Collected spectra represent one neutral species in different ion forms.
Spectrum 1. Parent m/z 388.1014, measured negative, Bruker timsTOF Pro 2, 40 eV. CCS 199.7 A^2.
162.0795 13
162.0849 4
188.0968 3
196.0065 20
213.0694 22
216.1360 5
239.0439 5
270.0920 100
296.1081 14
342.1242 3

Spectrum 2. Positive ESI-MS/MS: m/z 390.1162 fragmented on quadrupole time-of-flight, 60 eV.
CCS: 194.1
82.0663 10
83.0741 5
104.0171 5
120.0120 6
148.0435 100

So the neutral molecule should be 389.1087 from 388.1014 as [M-H]-, 389.1089 from 390.1162 as [M+H]+.
{"formula": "C15H23N3O5S2", "fragments": "from the [M-H]- precursor, 296.1081 C13H18N3O3S-, 270.0920 C11H16N3O3S-, 213.0694 C9H13N2O2S-, 196.0065 C8H6NO3S-, 162.0795 C9H10N2O-", "smiles": "Cc1ccc(NC(=O)CN2CCS(=O)(=O)CC2)cc1S(=O)(=O)N(C)C"}
